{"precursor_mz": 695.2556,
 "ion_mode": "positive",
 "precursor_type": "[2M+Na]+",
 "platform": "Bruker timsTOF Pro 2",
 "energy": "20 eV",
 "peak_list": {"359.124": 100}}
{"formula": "C17H16N6O2"}
